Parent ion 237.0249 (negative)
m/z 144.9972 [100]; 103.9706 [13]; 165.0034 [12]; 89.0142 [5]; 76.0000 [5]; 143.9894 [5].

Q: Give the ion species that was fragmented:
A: [M-H]-
Q: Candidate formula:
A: C8H9ClF2N2O2
Q: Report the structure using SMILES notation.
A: Cc1c(Cl)c(C(F)F)nn1C(C)C(=O)O
Q: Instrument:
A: Orbitrap ID-X
Q: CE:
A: NCE 60%
